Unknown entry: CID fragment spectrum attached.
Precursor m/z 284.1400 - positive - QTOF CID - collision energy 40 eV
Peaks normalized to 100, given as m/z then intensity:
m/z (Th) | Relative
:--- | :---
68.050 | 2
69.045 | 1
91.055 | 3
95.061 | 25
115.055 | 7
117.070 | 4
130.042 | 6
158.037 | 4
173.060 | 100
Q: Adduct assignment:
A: [M+H]+
Q: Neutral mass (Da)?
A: 283.1321
Q: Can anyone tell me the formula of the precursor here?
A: C16H18N3O2+
Q: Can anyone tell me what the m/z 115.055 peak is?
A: C9H7+
Q: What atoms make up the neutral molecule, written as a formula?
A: C16H17N3O2
Q: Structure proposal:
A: CCc1ccc2occ(C(=O)NCCc3cn[nH]c3)c2c1
